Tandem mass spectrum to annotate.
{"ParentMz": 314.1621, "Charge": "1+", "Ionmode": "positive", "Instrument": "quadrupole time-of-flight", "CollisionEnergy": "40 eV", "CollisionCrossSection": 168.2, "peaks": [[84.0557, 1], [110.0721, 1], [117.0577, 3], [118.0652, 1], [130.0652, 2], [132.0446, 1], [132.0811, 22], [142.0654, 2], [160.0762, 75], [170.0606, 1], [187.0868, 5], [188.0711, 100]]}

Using [M+H-H2O]+, the arithmetic 314.1621 + 17.0033 gives 331.1654 Da for M.
Searched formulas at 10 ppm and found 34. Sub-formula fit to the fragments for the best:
C9H27ClN7O2P +0.5 ppm, 87%
C8H23ClFN9O2 +2.0 ppm, 98%
C16H21N5O3 +2.9 ppm, 100%
C11H22ClN9O +5.4 ppm, 99%
C10H22N9O2P +6.0 ppm, 100%
Tie-break: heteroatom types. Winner C16H21N5O3 (+2.9 ppm, RDBE 9); runner-up C10H22N9O2P needs more element kinds.
Formulas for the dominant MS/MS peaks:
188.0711 C11H10NO2+, loss of C5H10N4
187.0868 C11H11N2O+, loss of C5H9N3O
160.0762 C10H10NO+, loss of C6H10N4O
132.0811 C9H10N+, loss of C7H10N4O2
Matched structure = N-{[4-({1-[(5-methyl-1,2,4-oxadiazol-3-yl)methyl]pyrrolidin-3-yl}oxy)pyridin-2-yl]methyl}acetamide, C16H21N5O3, C(NC(C)=O)c1cc(OC2CCN(Cc3noc(C)n3)C2)ccn1
Caveat: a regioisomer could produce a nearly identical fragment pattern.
